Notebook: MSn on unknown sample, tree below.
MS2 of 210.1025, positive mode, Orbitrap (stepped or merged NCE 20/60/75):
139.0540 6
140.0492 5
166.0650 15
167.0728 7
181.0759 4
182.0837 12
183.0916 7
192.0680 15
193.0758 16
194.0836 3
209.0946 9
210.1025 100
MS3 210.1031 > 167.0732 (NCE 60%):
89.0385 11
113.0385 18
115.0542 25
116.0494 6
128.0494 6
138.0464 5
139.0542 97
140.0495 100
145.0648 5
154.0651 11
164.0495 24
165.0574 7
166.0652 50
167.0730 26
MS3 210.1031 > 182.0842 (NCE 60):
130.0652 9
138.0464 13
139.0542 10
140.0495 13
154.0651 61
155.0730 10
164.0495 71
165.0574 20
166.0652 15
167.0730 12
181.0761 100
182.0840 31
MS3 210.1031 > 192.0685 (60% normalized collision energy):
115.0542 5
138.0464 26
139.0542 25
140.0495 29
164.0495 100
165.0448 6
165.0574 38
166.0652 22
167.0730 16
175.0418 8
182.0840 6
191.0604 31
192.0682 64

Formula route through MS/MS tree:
C13H12N3+ -(CH3N2)-> C12H9N+
C13H12N3+ -(CH2N)-> C12H10N2+
C13H12N3+ -(H4N)-> C13H8N2+
Question: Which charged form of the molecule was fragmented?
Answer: [M+H]+
Question: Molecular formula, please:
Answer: C13H11N3
Question: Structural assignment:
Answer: Nc1ccc2cc3ccc(N)cc3nc2c1
Question: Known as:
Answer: Proflavine
